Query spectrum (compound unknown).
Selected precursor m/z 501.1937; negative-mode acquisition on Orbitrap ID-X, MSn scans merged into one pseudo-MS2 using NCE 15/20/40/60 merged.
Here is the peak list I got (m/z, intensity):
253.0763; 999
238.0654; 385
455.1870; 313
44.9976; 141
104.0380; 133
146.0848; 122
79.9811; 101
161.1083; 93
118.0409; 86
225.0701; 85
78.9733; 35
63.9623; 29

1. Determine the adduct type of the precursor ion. [M+HCOO]-
2. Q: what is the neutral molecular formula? C22H28N6O3S
3. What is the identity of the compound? 1-{[1-(BUTAN-2-YL)-1H-1,2,3-BENZOTRIAZOL-5-YL]SULFONYL}-N-[(PYRIDIN-3-YL)METHYL]PIPERIDINE-4-CARBOXAMIDE
4. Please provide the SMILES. CCC(C)n1nnc2cc(S(=O)(=O)N3CCC(C(=O)NCc4cccnc4)CC3)ccc21
